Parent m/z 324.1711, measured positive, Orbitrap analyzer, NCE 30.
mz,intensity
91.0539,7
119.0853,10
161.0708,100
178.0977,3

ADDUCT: [M+H]+
NEUTRAL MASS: 323.1634
PRECURSOR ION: C19H22N3O2+
FRAGMENTS: 161.0708 C9H9N2O+, 119.0853 C9H11+, 91.0539 C7H7+
DIAGNOSTIC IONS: 91.0539 = benzyl/tropylium
FORMULA: C19H21N3O2
RDBE: 11
GROUPS: amide; benzene ring; furan; pyrazole
SMILES: CCC(C(=O)NCc1cc(-c2ccco2)n(C)n1)c1ccccc1
